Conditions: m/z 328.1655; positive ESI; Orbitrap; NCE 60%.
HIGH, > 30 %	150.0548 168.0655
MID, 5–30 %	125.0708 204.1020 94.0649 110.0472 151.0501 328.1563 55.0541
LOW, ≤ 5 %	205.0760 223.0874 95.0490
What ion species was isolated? [M+H]+
Neutral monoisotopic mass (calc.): 327.1583
What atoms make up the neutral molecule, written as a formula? C18H21N3O3
Assign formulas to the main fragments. 204.1020 C12H14NO2+, 150.0548 C8H8NO2+, 125.0708 C6H9N2O+
Enter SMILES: COc1ccc(NC(=O)c2c(C)cc(C)n(CC3CC3)c2=O)cn1
